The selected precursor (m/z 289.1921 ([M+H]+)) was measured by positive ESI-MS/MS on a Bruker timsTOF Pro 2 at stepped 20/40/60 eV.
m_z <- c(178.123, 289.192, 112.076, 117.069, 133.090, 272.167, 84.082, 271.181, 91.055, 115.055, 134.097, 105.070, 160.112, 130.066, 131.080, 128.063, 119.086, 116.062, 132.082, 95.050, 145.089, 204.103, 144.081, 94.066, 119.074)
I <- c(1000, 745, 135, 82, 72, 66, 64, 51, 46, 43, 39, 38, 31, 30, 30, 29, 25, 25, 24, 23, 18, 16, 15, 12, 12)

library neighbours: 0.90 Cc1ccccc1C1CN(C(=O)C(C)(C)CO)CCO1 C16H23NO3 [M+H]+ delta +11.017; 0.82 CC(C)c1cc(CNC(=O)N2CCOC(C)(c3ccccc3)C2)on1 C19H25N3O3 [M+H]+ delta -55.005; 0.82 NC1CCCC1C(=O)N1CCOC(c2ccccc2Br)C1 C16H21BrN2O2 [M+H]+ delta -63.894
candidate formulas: C17H24N2O2 (+3.6 ppm), C7H22F2N8O2 (+5.0 ppm), C12H25ClN6 (+6.6 ppm), C12H22F2N6 (-8.9 ppm); 12 CHNOPSFCl formulas within 10 ppm
formula: C17H24N2O2
fragments: 272.167 C17H22NO2+, 271.181 C17H23N2O+, 178.123 C11H16NO+, 133.090 C9H11N+, 117.069 C9H9+, 112.076 C6H10NO+, 91.055 C7H7+, 84.082 C5H10N+
neutral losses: H3N (ammonia) to 272.167; H2O (water) to 271.181
smiles: Cc1ccccc1C1CN(C(=O)C2CCCC2N)CCO1
name: 2-[2-(2-methylphenyl)morpholine-4-carbonyl]cyclopentan-1-amine
